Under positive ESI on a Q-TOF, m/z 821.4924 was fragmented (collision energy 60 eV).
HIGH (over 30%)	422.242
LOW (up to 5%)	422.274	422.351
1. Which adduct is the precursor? [2M+Na]+
2. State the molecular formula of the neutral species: C23H33N3O3
3. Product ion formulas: 422.242 C23H33N3NaO3+
4. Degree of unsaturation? 9
